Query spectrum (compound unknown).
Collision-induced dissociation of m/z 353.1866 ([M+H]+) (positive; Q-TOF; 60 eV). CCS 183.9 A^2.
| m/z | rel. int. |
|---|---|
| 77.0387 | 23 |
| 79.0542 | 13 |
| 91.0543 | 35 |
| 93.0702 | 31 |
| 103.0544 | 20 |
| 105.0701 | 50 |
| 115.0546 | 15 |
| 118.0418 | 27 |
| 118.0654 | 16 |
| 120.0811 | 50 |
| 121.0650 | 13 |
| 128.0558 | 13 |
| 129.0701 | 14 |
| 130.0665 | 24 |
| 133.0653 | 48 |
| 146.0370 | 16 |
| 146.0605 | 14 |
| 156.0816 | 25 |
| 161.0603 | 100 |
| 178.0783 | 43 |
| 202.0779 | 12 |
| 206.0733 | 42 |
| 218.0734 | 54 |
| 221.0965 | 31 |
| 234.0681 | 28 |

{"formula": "C21H24N2O3", "smiles": "c1cccc(CN(C)C)c1CNC(=O)Cc1coc2cc(OC)ccc12"}
